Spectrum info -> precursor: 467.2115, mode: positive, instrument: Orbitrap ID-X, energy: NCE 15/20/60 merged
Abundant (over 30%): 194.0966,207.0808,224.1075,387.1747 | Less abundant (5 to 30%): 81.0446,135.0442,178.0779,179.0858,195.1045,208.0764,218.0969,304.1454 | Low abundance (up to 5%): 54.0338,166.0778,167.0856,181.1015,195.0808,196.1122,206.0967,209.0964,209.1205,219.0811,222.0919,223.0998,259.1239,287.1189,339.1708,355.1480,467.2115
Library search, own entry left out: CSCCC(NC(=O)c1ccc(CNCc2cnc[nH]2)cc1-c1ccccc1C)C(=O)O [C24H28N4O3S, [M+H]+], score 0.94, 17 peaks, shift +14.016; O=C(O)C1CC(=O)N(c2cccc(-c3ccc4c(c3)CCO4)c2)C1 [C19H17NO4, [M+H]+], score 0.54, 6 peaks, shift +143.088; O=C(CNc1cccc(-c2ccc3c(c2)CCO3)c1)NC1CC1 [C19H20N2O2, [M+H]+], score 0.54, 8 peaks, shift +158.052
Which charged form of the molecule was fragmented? [M+H]+
Formulas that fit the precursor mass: C14H35N4O11P (+0.5 ppm), C25H30N4O3S (+0.8 ppm), C27H31ClF4 (-1.8 ppm), C21H38O7S2 (-3.6 ppm); 116 CHNOPSFCl formulas within 5 ppm
Q: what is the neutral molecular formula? C25H30N4O3S
What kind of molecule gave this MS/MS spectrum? Carboxylic acids and derivatives / Amino acids, peptides, and analogues
Proposed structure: c1(CNCc2cnc[nH]2)ccc(C(=O)NC(CCSC)C(=O)OC)c(-c2ccccc2C)c1
